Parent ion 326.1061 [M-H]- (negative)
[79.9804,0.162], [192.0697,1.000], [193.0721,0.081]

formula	C15H21NO5S
fragments	192.0697 C7H14NO3S-; 79.9804 H2NO2S-
rdbe	6
smiles	O=C(O)c1ccc(CNS(=O)(=O)CCC2CCOCC2)cc1
instrument	Bruker timsTOF Pro 2
collision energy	40 eV
ccs	196.6
